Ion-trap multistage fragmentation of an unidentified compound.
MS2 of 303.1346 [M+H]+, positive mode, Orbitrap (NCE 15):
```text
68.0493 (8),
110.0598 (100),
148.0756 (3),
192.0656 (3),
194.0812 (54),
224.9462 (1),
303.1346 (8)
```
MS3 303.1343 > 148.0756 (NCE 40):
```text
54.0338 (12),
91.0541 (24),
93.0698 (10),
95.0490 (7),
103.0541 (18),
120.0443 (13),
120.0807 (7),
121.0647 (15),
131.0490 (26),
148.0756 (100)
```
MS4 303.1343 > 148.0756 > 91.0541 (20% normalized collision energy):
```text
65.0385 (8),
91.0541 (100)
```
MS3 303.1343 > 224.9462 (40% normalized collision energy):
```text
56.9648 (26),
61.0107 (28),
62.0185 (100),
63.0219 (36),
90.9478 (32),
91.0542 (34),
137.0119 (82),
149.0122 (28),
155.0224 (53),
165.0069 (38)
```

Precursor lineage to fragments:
C16H19N2O4+ -(C7H9NO3)-> C9H10NO+ -(C2H3NO)-> C7H7+
1. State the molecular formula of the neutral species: C16H18N2O4
2. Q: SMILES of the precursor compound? c1(CN2CCOc3ccccc3C2C(=O)O)c(C)noc1C
